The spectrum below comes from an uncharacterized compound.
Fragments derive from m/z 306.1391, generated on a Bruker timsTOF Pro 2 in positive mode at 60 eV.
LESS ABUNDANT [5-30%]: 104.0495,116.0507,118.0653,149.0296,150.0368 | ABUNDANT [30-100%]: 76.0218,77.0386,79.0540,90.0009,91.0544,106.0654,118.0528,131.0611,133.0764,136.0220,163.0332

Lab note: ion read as [M+H]+, so M = 306.1391 - 1.0073 = 305.1318 Da.
Even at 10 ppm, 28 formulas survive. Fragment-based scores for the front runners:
C11H20FN5O2S -1.1 ppm, 85%
C14H19N5OS +2.6 ppm, 99%
C12H24N3O2PS -2.8 ppm, 85%
C16H17F2N3O -7.0 ppm, 68%
C15H20N3O2P +8.2 ppm, 68%
Consensus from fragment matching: C14H19N5OS (+2.6 ppm error, RDBE 8).
Interpretation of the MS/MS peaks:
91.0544 C7H7+, loss of C7H13N5OS
90.0009 C2H4NOS+, loss of C12H16N4
79.0540 C6H7+, loss of C8H13N5OS
77.0386 C6H5+, loss of C8H15N5OS; phenyl
Annotated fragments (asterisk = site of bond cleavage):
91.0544 *c1ccc(C)cc1
90.0009 *NC(=O)CS*
79.0540 *c1ccc(*)cc1
77.0386 *c1ccc(*)cc1
Taken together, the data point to CCC(C)NC(=O)CSc1nnnn1-c1ccc(C)cc1 (C14H19N5OS).
